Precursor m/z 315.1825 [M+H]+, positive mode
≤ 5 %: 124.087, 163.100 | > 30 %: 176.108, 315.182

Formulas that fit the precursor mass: C12H25F3N4S (+0.1 ppm), C10H22N10S (+0.8 ppm), C17H22N4O2 (+3.0 ppm), C10H19FN10O (+7.9 ppm); 28 CHNOPSFCl formulas within 10 ppm. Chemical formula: C17H22N4O2. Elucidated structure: N1(CC(=O)Nc2cc(C)nn2C)CCCc2cccc(OC)c21. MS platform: Bruker timsTOF Pro 2. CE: 20 eV. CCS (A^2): 177.0.
